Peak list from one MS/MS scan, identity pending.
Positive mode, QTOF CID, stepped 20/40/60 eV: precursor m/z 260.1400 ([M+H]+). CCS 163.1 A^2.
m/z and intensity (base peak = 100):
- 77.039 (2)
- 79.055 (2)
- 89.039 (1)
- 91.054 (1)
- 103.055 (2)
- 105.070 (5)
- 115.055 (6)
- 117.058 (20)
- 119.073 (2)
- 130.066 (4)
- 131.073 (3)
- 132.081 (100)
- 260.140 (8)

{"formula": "C14H17N3O2", "groups": "amide, lactam, aniline nitrogen, benzene ring, piperazine", "smiles": "O=C1CN(C(=O)CN2CCc3ccccc32)CCN1"}
